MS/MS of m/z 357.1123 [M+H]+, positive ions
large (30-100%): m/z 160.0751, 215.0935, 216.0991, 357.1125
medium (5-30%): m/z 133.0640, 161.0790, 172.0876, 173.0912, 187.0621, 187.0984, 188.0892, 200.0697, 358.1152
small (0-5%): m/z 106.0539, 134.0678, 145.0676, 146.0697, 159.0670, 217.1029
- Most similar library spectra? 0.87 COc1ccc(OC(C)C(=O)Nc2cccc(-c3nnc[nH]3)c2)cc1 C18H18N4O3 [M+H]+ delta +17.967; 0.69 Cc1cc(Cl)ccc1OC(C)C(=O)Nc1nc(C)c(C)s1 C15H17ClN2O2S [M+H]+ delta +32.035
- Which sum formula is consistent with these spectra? C18H17ClN4O2
- Precursor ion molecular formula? C18H18ClN4O2+
- How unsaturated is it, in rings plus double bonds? 12
- SMILES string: O=C(Nc1ccc(-c2nnc[nH]2)cc1)C(C)Oc1cc(C)ccc1Cl
- Instrument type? Bruker timsTOF Pro 2
- Energy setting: 20/40/60 eV combined
- CCS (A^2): 195.2
